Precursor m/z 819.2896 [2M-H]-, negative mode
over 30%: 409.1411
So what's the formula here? C22H22N2O6. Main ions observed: 409.1411 C22H21N2O6-. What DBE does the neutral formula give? 13. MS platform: Bruker timsTOF Pro 2. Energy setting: 40 eV. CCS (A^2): 279.3.
